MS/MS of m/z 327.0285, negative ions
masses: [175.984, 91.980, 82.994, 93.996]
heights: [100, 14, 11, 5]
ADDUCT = [M-H]-
FORMULA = C13H13FN2O3S2
SMILES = CNS(=O)(=O)c1csc(C(=O)Nc2ccc(F)c(C)c2)c1
INSTRUMENT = Bruker timsTOF Pro 2
COLLISION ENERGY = 20/40/60 eV combined
CCS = 180.5
